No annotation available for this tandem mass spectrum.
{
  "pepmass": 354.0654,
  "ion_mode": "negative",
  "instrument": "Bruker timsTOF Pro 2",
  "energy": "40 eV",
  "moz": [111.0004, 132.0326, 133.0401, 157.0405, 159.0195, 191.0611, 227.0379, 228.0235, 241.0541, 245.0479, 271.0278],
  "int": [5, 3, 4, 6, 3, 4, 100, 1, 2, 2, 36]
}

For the [M-H]- case the neutral comes to 354.0654 + 1.0073 = 355.0727 Da.
Mass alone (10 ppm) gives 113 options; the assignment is C18H14ClN3O3, error +0.9 ppm, RDBE 13.
Annotated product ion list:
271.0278 C14H8ClN2O2-, loss of C4H5NO
227.0379 C13H8ClN2-, loss of C5H5NO3
191.0611 C13H7N2-, loss of C5H6ClNO3
157.0405 C9H5N2O-, loss of C9H8ClNO2
133.0401 C7H5N2O-, loss of C11H8ClNO2
111.0004 C6H4Cl-, loss of C12H9N3O3
Substructure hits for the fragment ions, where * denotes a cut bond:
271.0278 *C(=O)Nc1ccccc1NC(=O)c1ccc(Cl)cc1
111.0004 *c1ccc(Cl)cc1
We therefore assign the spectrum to Cc1cc(C(=O)Nc2ccccc2NC(=O)c2ccc(Cl)cc2)on1, a compound of formula C18H14ClN3O3.
